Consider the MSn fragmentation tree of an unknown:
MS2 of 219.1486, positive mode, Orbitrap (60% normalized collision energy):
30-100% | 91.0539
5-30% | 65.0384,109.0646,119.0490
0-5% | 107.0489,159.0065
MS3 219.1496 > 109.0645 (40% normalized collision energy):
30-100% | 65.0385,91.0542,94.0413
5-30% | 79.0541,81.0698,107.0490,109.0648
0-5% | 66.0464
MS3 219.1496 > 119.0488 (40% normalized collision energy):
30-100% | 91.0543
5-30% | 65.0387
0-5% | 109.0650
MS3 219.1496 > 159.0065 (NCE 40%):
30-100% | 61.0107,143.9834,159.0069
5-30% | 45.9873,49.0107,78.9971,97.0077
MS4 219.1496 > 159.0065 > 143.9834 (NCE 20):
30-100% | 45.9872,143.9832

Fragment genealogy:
C13H19N2O+ -(C5H12N2)-> C8H7O+
1. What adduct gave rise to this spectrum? [M+H]+
2. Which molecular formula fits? C13H18N2O
3. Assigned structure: Cc1ccccc1C(=O)N1CCC(N)CC1
4. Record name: 1-(2-METHYLBENZOYL)PIPERIDIN-4-AMINE
